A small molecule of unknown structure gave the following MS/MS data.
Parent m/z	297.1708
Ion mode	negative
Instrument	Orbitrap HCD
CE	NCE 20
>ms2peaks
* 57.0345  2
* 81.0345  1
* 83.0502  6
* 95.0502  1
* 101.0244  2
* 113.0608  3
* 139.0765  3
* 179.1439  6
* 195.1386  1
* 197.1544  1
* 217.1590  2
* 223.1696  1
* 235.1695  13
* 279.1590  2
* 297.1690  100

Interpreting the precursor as [M-H]- gives M = 297.1708 + 1.0073, i.e. 298.1781 Da.
For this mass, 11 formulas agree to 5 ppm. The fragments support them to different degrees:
C16H26O5 +0.2 ppm, 100%
C10H27N4O4P +3.6 ppm, 88%
C17H22N4O -4.3 ppm, 73%
C17H27FOS +4.7 ppm, 45%
Final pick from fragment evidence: C16H26O5, at +0.2 ppm, RDBE 4.
Peak-by-peak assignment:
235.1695 C15H23O2-, loss of CH2O3
179.1439 C12H19O-, loss of C4H6O4
83.0502 C5H7O-, loss of C11H18O4
Portions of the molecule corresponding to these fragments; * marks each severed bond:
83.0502 *C1CC(O)CC1*
The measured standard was 4-Epi-7-epi-brefeldin A seco-acid (C16H26O5), SMILES OC1CC(C=CCCCC(C)O)C(C(O)C=CC(=O)O)C1.
Why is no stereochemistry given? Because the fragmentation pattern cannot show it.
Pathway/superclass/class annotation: Fatty acids / Eicosanoids
Name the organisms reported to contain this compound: Penicillium dodgei
